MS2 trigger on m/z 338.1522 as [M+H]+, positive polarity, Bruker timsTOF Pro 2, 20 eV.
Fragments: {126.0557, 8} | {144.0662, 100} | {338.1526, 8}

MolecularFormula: C18H24ClNO3. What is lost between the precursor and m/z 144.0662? C12H15Cl. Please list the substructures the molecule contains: lactone, amide, benzene ring, aryl chloride. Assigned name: N-[1-(4-chlorophenyl)-2,3-dimethylbutan-2-yl]-2-(5-oxooxolan-3-yl)acetamide. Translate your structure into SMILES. CC(C)C(C)(Cc1ccc(Cl)cc1)NC(=O)CC1COC(=O)C1.
